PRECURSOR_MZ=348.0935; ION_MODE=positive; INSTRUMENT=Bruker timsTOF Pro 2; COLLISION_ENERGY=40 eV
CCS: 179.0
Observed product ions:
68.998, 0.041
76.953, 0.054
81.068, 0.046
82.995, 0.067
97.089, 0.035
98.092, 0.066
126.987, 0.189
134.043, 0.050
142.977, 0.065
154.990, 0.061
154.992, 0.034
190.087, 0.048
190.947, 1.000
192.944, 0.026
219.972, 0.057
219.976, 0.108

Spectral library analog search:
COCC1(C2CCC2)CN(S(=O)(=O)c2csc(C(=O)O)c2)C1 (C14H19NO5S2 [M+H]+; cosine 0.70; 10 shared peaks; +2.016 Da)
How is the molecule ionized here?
[M+H]+
Give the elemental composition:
C14H21NO5S2
Note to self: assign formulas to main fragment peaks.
219.976 C6H6NO4S2+; 190.947 C5H3O4S2+; 126.987 C5H3O2S+; 97.089 C6H11N+; 82.995 C4H3S+
What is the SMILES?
CC(C)OC1CCN(S(=O)(=O)c2csc(C(=O)O)c2)C(C)C1
